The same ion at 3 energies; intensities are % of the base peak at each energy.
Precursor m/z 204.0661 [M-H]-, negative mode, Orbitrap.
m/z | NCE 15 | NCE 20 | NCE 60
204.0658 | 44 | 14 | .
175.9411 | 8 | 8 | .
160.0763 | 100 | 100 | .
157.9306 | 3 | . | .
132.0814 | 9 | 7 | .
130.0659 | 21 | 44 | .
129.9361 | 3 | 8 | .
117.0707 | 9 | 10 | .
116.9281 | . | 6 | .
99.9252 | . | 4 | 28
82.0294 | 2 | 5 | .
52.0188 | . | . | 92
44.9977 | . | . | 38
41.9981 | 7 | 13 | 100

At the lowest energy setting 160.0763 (C10H10NO-) is the base peak; at the highest, 41.9981 (CNO-) is.
Which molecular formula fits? C11H11NO3
What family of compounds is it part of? Organic acids and derivatives > Carboxylic acids and derivatives > Amino acids, peptides, and analogues
Proposed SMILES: O=C(O)CNC(=O)C=Cc1ccccc1
Chemical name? Cinnamoylglycine
